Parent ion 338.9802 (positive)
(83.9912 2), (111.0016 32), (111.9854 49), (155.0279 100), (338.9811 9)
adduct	[M+H]+
formula	C13H11BrN2O2S
fragments	155.0279 C6H7N2OS+; 111.9854 C4H2NOS+; 111.0016 C4H3N2S+
rdbe	9
smiles	O=C(c1cscn1)N1CCOc2ccc(Br)cc2C1
instrument	Bruker timsTOF Pro 2
collision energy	stepped 20/40/60 eV
ccs	228.1
